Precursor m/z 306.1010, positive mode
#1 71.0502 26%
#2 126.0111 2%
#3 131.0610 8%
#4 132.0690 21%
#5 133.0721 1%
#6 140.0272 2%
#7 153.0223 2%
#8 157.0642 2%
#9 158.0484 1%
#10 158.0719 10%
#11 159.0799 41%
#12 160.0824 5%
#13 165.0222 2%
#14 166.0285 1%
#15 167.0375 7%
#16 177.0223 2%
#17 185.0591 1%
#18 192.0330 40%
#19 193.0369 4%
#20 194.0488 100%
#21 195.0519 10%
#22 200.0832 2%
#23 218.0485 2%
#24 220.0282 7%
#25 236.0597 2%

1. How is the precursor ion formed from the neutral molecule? [M+H]+
2. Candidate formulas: C15H16ClN3O2 (+2.0 ppm), C11H22Cl2FNO3 (-7.7 ppm), C10H18F3NO4S (+9.4 ppm); 50 CHNOPSFCl formulas within 10 ppm
3. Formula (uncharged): C15H16ClN3O2
4. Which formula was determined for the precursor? C15H17ClN3O2+
5. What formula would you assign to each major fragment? 220.0282 C10H7ClN3O+, 194.0488 C9H9ClN3+, 192.0330 C9H7ClN3+, 158.0719 C9H8N3+, 71.0502 C4H7O+
6. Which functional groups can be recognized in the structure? amide; benzene ring; pyrazole; aryl chloride
7. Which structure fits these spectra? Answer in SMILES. O=C(CC1CCCO1)Nc1ccc(Cl)cc1-n1cccn1
8. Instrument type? Bruker timsTOF Pro 2
9. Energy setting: 40 eV
10. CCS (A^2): 174.9
